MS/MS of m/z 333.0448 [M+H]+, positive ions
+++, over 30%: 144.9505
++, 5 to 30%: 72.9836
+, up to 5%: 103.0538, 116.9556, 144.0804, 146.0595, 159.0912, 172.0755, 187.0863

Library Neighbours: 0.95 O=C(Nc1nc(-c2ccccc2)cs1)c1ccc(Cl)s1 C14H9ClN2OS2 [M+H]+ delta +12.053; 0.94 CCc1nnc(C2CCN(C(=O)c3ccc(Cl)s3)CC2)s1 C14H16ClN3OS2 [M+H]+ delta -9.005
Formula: C16H13ClN2O2S
Fragments: 187.0863 C11H11N2O+, 144.9505 C5H2ClOS+, 116.9556 C4H2ClS+
Smiles: c1(NC(=O)c2ccc(Cl)s2)ccc(C)c(-c2nc(C)co2)c1
Instrument: Orbitrap ID-X
Collision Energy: NCE 60
